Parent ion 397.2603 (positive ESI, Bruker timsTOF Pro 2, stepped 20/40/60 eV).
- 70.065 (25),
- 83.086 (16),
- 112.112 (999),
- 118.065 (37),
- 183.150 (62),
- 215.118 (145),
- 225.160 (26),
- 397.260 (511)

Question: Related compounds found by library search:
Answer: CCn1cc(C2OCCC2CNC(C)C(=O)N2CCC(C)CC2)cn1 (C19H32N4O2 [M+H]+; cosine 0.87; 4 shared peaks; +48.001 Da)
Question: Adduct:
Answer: [M+H]+
Question: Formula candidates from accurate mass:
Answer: C17H38Cl2N6 (-1.2 ppm), C23H32N4O2 (+1.3 ppm), C18H33ClN8 (+3.4 ppm), C16H37FN6S2 (+6.3 ppm), C11H29F5N10 (+8.4 ppm); 42 CHNOPSFCl formulas within 10 ppm
Question: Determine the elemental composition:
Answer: C23H32N4O2
Question: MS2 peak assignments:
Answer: 215.118 C13H15N2O+; 183.150 C10H19N2O+; 112.112 C7H14N+
Question: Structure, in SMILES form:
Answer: Cc1nn(-c2ccccc2)c(C)c1C1COCCN1C(=O)CN1CCC(C)(C)C1
